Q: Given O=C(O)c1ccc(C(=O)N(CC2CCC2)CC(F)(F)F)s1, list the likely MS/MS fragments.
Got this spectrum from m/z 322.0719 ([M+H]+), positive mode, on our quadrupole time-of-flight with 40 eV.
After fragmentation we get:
254.0099:4 [C8H7F3NO3S+] / 235.9999:6 [C8H5F3NO2S+] / 234.0040:8 [C8H6F2NO3S+] / 154.9806:100 [C6H3O3S+] / 129.0013:5 / 126.0169:4 [C3H3F3NO+] / 110.9910:18 / 106.0109:16 [C3H2F2NO+] /
85.0118:12
